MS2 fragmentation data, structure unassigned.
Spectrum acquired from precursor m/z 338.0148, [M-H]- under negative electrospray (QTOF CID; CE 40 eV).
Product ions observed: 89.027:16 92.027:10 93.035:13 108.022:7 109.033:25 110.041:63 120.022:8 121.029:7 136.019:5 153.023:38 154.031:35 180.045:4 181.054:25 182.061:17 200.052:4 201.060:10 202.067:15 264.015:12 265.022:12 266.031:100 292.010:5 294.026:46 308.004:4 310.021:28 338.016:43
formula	C14H10FNO6S
name	4-(1,3-dioxaindane-5-sulfonamido)-3-fluorobenzoic acid
smiles	O=C(O)c1ccc(NS(=O)(=O)c2ccc3c(c2)OCO3)c(F)c1
